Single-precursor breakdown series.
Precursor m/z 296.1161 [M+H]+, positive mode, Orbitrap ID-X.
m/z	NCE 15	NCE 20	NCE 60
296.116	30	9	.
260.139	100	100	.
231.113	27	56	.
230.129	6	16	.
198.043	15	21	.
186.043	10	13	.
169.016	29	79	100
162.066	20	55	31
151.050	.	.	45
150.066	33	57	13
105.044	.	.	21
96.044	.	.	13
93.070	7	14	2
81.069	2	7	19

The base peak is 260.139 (C14H18N3O2+) when the collision energy is low and 169.016 (C7H6ClN2O+) when it is high.
Base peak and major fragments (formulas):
260.139 C14H18N3O2+; 231.113 C13H15N2O2+; 230.129 C13H16N3O+; 198.043 C8H9ClN3O+; 186.043 C7H9ClN3O+; 169.016 C7H6ClN2O+; 162.066 C8H8N3O+; 150.066 C7H8N3O+
Molecular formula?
C14H18ClN3O2
SMILES:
Cc1c(Cl)cncc1NC(=O)N1CCC12CCOCC2
